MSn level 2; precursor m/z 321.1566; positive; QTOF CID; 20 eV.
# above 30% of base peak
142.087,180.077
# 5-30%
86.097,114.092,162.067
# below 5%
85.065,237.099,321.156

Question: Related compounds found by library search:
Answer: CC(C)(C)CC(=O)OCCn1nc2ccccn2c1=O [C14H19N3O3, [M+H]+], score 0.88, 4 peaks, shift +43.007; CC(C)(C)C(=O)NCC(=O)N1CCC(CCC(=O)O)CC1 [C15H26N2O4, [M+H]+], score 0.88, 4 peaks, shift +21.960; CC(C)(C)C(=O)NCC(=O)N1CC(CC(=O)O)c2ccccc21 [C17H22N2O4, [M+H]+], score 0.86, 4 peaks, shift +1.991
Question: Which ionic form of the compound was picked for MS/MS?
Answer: [M+H]+
Question: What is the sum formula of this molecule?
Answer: C15H20N4O4
Question: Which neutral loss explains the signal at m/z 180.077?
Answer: C7H11NO2
Question: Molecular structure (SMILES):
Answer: CCC(C)C(=O)NCC(=O)OCCn1nc2ccccn2c1=O
